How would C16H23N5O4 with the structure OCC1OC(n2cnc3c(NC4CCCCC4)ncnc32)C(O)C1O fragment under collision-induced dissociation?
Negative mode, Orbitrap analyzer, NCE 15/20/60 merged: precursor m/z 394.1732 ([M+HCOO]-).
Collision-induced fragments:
Abundant | 44.998,216.125 [C11H14N5-]
Less abundant | 348.167 [C16H22N5O4-],394.173
Low abundance | 133.039 [C5H3N5-]
